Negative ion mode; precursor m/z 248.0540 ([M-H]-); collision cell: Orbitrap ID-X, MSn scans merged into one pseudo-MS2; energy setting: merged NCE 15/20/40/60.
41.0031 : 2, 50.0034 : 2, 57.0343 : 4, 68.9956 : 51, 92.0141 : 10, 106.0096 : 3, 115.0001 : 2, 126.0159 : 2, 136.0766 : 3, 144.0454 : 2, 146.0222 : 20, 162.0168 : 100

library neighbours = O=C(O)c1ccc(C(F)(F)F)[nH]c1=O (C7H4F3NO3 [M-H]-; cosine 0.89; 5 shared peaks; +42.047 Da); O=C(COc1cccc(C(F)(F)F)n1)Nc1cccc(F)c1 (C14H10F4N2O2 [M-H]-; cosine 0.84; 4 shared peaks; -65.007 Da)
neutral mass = 249.0613
formula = C10H10F3NO3
fragments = 162.0168 C6H3F3NO-, 146.0222 C6H3F3N-, 92.0141 C5H2NO-, 68.9956 CF3-, 57.0343 C3H5O-
smiles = C(=O)(O)c1ccc(C(F)(F)F)nc1OC(C)C
